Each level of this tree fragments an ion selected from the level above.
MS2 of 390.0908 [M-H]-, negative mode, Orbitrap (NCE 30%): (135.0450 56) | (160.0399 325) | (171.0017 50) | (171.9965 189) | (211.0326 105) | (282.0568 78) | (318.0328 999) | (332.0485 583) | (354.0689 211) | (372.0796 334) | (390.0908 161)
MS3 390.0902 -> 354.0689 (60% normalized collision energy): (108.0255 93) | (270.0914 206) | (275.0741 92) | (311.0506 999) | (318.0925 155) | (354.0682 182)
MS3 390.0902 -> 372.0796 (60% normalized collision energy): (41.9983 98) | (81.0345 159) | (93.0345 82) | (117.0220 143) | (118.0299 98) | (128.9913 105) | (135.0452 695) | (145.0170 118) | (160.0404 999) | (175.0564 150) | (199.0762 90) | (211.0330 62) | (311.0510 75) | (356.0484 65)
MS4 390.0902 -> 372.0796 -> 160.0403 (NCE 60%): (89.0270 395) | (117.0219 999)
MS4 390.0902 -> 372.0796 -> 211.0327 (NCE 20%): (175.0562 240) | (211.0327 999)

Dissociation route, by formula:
C20H18ClFNO4- -(H4O2)-> C20H14ClFNO2-
C20H18ClFNO4- -(H2O)-> C20H16ClFNO3- -(C11H10ClFO)-> C9H6NO2-
Determine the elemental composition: C20H19ClFNO4. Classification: Benzopyrans / 1-benzopyrans. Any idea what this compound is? Tonabersat. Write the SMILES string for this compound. CC(=O)c1ccc2c(c1)C(NC(=O)c1ccc(F)c(Cl)c1)C(O)C(C)(C)O2.
